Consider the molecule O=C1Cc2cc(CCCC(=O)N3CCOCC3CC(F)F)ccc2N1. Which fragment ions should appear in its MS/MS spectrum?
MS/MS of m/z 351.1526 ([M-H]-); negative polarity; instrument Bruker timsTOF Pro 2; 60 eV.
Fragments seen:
**above 30% of base peak** 145.053 [C9H7NO-]
**5-30%** 158.059,146.063 [C6H9FNO2-],144.044 [C9H6NO-],243.112 [C14H15N2O2-]
**below 5%** 144.047 [C6H7FNO2-]
